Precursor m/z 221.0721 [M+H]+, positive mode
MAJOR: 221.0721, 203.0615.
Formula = C11H9FN2O2
Smiles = c1cc(-n2cc(C)c(C(=O)O)n2)ccc1F
Name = 1-(4-fluorophenyl)-4-methyl-1H-pyrazole-3-carboxylic acid
Instrument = Orbitrap ID-X
Collision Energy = 20% (normalized)
